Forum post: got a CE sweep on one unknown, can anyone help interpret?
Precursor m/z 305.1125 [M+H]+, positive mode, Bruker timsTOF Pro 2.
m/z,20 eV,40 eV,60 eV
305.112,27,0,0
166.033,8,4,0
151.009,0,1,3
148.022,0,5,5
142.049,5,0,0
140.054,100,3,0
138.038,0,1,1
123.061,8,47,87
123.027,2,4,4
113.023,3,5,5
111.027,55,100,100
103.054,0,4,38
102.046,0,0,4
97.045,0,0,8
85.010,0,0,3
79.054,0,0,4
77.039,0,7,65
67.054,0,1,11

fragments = 123.061 C8H8F+, 111.027 C6H7S+, 103.054 C8H7+, 77.039 C6H5+
formula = C16H17FN2OS
smiles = Cc1ccc(CNC(=O)N2CCc3sccc3C2)cc1F
